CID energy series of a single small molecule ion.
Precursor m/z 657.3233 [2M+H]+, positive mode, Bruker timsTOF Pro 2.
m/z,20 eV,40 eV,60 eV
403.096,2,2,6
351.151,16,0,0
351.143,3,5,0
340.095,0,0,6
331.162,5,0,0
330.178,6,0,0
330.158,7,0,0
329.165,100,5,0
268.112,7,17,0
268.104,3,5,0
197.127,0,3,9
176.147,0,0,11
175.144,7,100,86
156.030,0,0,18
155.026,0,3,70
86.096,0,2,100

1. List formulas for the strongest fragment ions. 175.144 C8H19N2O2+, 155.026 C6H7N2OS+, 86.096 C5H12N+
2. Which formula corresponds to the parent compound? C14H24N4O3S
3. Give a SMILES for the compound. Cc1nc(NC(=O)NC(CC(C)C)C(=O)NCCO)sc1C
4. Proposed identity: (2S)-2-{[(4,5-dimethyl-1,3-thiazol-2-yl)carbamoyl]amino}-N-(2-hydroxyethyl)-4-methylpentanamide
